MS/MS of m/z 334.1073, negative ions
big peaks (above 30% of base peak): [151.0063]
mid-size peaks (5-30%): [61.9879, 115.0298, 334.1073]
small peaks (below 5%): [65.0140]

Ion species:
[M-H]-
Candidate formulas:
C11H23ClFNO7 (-0.4 ppm), C15H18ClN5O2 (-1.0 ppm), C8H17F4N7OS (-1.7 ppm), C12H24ClF2NO3S (+3.7 ppm), C11H19FN5O4P (-3.9 ppm); 36 CHNOPSFCl formulas within 5 ppm
Write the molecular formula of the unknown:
C15H18ClN5O2
Candidate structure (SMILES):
CC1(C)CC(NC(=O)c2ccc(-n3cnnn3)cc2Cl)CCO1
Instrument:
Orbitrap ID-X
Energy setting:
NCE 20/30/60 merged
